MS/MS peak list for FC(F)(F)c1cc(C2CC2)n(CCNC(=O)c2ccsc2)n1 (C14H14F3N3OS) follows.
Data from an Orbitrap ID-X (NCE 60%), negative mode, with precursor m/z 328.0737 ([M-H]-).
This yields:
strong (>30%): 175.0479
medium (5-30%): 107.0296 127.0357 155.0418
